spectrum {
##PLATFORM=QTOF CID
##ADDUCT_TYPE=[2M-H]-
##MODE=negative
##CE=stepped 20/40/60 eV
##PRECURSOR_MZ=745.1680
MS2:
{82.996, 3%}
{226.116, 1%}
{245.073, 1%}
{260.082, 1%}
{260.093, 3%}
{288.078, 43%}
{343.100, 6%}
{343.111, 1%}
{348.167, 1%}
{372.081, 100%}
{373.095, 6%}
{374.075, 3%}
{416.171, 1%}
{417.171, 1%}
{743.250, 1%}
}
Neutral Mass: 373.0885
Formula: C21H15N3O2S
Precursor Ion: C42H29N6O4S2-
Fragments: 372.081 C21H14N3O2S-; 288.078 C17H10N3O2-; 82.996 C4H3S-
Smiles: O=C(Nc1cnc2ccccc2c1)c1cccc(NC(=O)c2cccs2)c1
Name: N-{3-[(quinolin-3-yl)carbamoyl]phenyl}thiophene-2-carboxamide
